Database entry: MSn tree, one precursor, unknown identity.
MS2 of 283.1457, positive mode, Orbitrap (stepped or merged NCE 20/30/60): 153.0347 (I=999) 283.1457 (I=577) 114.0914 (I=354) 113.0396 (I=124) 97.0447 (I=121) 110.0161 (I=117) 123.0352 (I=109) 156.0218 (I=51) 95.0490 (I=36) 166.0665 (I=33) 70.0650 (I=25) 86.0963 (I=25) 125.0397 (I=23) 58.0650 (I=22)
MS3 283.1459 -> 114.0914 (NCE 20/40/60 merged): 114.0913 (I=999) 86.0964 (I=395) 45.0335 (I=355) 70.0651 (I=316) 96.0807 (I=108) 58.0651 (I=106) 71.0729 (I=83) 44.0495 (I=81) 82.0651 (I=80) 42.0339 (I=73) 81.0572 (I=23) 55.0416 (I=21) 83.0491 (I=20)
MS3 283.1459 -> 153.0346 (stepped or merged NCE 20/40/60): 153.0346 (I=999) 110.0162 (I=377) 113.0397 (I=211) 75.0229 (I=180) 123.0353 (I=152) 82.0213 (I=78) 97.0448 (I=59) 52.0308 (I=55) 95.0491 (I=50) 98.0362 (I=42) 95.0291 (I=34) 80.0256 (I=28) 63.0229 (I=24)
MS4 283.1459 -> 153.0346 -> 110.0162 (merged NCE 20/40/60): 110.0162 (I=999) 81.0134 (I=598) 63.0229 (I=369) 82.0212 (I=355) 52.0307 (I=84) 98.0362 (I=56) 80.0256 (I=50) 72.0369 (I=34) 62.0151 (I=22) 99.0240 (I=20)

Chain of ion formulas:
C14H20FN2O3+ -(C8H8FNO2)-> C6H12NO+
C14H20FN2O3+ -(C6H14N2O)-> C8H6FO2+ -(C2H3O)-> C6H3FO+
1. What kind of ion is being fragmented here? [M+H]+
2. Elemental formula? C14H19FN2O3
3. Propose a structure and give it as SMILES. c1cc(OC)c(C(=O)NCC2CN(C)CCO2)cc1F
